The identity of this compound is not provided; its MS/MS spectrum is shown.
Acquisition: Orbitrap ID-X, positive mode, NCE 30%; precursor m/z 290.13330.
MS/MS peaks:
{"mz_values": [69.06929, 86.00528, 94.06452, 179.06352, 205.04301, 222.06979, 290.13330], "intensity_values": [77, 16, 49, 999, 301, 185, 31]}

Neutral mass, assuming [M+H]+: 290.13330 - 1.0073 = 289.1260 Da.
For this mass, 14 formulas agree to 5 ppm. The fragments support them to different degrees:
C12H20FN3O2S 0.0 ppm, 61%
C10H22F2NO4P +2.0 ppm, 74%
C7H21ClFN7S +3.0 ppm, 94%
C9H18F3N3O4 +3.7 ppm, 31%
C15H19N3OS +3.9 ppm, 91%
Equal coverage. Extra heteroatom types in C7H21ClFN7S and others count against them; C15H19N3OS stands (+3.9 ppm, RDBE 8).
Going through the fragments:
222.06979 C10H12N3OS+, loss of C5H8
205.04301 C10H9N2OS+, loss of C5H11N
179.06352 C9H11N2S+, loss of C6H9NO
69.06929 C5H9+, loss of C10H11N3OS
Substructures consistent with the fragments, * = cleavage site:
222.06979 *NC(=O)c1cc(C)n(-c2nccs2)c1C
205.04301 *C(=O)c1cc(C)n(-c2nccs2)c1C
179.06352 *c1cc(C)n(-c2nccs2)c1C
69.06929 *C1(C)CCC1
Best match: Cc1cc(C(=O)NC2(C)CCC2)c(C)n1-c1nccs1 [C15H19N3OS]
Alternative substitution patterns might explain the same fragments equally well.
